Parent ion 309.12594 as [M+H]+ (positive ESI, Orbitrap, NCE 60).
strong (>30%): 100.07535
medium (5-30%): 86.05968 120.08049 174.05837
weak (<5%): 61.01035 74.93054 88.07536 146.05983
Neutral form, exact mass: 308.1195. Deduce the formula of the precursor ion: C15H21N2O3S+. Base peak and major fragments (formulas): 120.08049 C8H10N+, 100.07535 C5H10NO+, 86.05968 C4H8NO+. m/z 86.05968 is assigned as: C4H8NO+. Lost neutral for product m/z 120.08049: C7H11NO3S. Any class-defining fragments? 100.07535 = methylene-morpholinium. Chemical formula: C15H20N2O3S. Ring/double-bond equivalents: 7. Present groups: amide, thioether, benzene ring, morpholine. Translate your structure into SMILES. c1cc(NC(=O)CSCC(=O)N2CCOCC2)ccc1C.
